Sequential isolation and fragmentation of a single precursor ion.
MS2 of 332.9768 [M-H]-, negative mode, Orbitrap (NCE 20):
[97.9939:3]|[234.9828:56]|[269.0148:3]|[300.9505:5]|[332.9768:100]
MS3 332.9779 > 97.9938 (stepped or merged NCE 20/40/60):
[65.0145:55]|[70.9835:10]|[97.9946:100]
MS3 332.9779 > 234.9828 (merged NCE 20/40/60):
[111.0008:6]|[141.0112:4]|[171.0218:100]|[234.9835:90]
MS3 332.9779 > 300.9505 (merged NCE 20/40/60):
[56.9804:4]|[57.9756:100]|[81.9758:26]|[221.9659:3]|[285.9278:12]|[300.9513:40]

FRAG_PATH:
C11H10ClN2O4S2- -(C8H8ClO4S)-> C3H2N2S-
C11H10ClN2O4S2- -(CH4O)-> C10H6ClN2O3S2-
Provide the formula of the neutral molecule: C11H11ClN2O4S2. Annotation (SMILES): COc1cc(S(=O)(=O)Nc2nccs2)c(OC)cc1Cl.
